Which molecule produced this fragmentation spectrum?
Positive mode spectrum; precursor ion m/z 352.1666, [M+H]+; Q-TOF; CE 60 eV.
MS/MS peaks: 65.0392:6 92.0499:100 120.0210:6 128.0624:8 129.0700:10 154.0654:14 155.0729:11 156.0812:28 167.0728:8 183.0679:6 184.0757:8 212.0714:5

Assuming [M+H]+, what neutral mass results? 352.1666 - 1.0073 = 351.1593 Da.
10 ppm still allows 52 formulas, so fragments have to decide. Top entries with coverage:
C20H21N3O3 +2.9 ppm, 100%
C10H19F2N9O3 +4.1 ppm, 100%
C15H22ClN7O +5.4 ppm, 100%
Tied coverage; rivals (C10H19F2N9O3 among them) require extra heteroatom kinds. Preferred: C20H21N3O3, +2.9 ppm, RDBE 12.
Fragment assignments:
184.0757 C12H10NO+, loss of C8H12N2O2
167.0728 C12H9N+, loss of C8H13N2O3
156.0812 C11H10N+, loss of C9H12N2O3
155.0729 C11H9N+, loss of C9H13N2O3
154.0654 C11H8N+, loss of C9H14N2O3
92.0499 C6H6N+, loss of C14H16N2O3
65.0392 C5H5+, loss of C15H17N3O3
Substructure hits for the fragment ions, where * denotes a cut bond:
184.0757 *c1cccc(OCc2cccnc2)c1
92.0499 *Cc1cccnc1
Formula C20H21N3O3 - structure O=C(NC1CN(C(=O)c2cccc(OCc3cccnc3)c2)C1)C1CC1.
